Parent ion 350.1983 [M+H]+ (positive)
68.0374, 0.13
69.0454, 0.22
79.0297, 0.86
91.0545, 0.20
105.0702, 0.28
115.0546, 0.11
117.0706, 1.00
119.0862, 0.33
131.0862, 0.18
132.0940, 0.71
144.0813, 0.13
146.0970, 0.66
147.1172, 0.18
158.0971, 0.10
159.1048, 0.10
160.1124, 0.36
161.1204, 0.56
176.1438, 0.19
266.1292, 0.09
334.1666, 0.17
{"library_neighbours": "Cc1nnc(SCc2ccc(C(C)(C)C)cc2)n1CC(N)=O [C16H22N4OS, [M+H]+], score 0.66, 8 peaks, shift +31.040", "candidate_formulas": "C20H23N5O (+2.2 ppm), C16H28FNO6 (+2.7 ppm), C19H28ClN3O (-3.1 ppm), C17H27N5OS (-7.5 ppm), C14H27F4NO4 (+9.7 ppm); 29 CHNOPSFCl formulas within 10 ppm", "formula": "C20H23N5O", "precursor_ion": "C20H24N5O+", "diagnostic_ions": "91.0545 = benzyl/tropylium", "smiles": "CN(Cc1ccc(C(C)(C)C)cc1)C(=O)c1ccc(-n2ccnc2)nn1", "instrument": "Bruker timsTOF Pro 2", "collision_energy": "60 eV", "ccs": "193.5"}
